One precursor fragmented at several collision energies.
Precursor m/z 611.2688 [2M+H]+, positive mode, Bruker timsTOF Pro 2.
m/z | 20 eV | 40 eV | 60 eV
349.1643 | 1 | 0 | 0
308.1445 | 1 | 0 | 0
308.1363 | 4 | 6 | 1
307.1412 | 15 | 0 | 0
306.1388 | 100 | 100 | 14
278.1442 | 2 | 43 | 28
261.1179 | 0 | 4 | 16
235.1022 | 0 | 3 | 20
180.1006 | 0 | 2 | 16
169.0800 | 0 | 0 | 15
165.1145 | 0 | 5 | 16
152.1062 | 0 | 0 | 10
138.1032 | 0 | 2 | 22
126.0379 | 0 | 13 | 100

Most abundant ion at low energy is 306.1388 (C14H20N5OS+); at high energy it is 126.0379 (C6H8NS+).
Fragments	306.1388 C14H20N5OS+; 278.1442 C13H20N5S+; 261.1179 C13H17N4S+; 169.0800 C8H13N2S+; 165.1145 C8H13N4+; 138.1032 C7H12N3+; 126.0379 C6H8NS+
Formula	C14H19N5OS
Smiles	N1(c2cnn(C)c2)CCN(Cc2csc(CC)n2)CC1=O
